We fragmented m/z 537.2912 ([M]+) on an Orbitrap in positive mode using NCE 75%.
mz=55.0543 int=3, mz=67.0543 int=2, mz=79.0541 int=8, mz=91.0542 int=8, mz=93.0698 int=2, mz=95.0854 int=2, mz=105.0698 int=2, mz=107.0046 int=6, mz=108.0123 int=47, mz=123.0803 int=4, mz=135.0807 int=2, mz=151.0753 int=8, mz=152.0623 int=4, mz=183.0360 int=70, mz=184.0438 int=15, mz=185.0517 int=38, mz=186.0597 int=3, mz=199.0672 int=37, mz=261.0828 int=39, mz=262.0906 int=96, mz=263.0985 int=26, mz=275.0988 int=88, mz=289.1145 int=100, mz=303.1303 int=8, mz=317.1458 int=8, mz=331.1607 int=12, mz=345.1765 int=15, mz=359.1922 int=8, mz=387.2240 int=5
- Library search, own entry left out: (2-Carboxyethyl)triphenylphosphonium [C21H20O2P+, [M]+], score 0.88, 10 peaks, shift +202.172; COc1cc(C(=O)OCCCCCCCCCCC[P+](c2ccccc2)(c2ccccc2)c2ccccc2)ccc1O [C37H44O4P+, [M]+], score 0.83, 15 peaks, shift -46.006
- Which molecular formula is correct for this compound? C36H42O2P+
- Can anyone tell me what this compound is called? SKQ-1 ion
- Which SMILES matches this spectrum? CC1=C(C)C(=O)C(CCCCCCCCCC[P+](c2ccccc2)(c2ccccc2)c2ccccc2)=CC1=O
